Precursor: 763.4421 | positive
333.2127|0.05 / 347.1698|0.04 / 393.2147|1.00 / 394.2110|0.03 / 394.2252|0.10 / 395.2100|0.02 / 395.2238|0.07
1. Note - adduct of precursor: [2M+Na]+
2. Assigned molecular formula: C22H30N2O3
3. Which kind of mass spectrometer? Bruker timsTOF Pro 2
4. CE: 20 eV
5. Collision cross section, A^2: 275.3
